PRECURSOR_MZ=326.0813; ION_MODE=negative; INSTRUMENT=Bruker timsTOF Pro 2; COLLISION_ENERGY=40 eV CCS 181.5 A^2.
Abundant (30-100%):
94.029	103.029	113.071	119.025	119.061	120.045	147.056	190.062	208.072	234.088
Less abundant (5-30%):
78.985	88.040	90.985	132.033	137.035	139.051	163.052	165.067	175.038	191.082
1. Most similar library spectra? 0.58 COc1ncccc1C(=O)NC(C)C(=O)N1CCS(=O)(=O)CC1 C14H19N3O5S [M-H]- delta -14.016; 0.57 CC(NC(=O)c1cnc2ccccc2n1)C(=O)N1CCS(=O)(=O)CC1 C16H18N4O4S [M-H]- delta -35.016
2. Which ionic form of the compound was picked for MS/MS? [M-H]-
3. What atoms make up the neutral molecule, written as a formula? C13H17N3O5S
4. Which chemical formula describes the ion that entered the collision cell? C13H16N3O5S-
5. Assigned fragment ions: 234.088 C11H12N3O3-, 190.062 C9H8N3O2-, 147.056 C8H7N2O-
6. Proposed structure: O=C(NC(C)C(=O)N1CCS(=O)(=O)CC1)c1cccnc1O
